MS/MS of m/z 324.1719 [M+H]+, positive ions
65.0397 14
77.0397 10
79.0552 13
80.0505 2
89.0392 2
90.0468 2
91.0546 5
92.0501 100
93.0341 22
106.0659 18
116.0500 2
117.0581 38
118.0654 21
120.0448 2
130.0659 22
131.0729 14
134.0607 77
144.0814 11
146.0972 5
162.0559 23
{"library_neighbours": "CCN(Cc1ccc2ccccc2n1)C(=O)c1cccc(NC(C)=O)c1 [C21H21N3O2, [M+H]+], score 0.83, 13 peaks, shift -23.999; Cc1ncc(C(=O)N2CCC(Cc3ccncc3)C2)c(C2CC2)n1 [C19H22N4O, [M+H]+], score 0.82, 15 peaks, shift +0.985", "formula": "C19H21N3O2", "name": "3-acetamido-N-{[1-(pyridin-2-yl)cyclobutyl]methyl}benzamide", "smiles": "CC(=O)Nc1cccc(C(=O)NCC2(c3ccccn3)CCC2)c1", "instrument": "Bruker timsTOF Pro 2", "collision_energy": "60 eV"}
